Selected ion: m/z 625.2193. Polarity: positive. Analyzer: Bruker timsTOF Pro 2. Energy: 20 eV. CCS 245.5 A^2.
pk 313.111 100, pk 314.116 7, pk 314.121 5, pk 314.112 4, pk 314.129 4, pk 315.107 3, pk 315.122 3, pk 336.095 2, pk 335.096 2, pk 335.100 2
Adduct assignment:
[2M+H]+
Neutral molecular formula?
C16H16N4OS
Main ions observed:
313.111 C16H17N4OS+
